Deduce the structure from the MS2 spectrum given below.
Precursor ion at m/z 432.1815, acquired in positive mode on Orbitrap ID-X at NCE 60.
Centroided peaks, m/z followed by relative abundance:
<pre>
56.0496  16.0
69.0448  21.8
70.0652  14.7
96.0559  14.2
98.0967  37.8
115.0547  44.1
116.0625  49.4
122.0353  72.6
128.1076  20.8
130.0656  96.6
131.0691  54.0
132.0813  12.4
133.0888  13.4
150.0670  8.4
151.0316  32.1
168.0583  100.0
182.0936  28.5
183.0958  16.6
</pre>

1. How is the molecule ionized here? [M+H-H2O]+
2. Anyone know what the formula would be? C21H28ClN5O4
3. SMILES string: CC(O)(CNC(=O)Nc1cnn(CC(=O)N2CC(C)OC(C)C2)c1)c1cccc(Cl)c1
